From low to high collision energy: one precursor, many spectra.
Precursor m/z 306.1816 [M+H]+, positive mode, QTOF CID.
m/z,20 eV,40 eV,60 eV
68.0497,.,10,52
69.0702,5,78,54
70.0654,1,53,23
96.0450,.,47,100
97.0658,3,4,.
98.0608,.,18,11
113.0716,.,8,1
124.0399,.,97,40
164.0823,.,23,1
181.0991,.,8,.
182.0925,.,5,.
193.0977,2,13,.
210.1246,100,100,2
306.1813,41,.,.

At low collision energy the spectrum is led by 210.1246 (C10H16N3O2+); at high energy, 96.0450 (C5H6NO+) takes over.
Fragment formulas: 210.1246 C10H16N3O2+; 193.0977 C10H13N2O2+; 164.0823 C8H10N3O+; 124.0399 C6H6NO2+; 98.0608 C5H8NO+; 96.0450 C5H6NO+; 70.0654 C4H8N+; 69.0702 C5H9+
Provide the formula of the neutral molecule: C16H23N3O3
Structure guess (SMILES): Cc1nc(C)c(C(=O)NC2CCN(C(=O)C3CCCC3)C2)o1
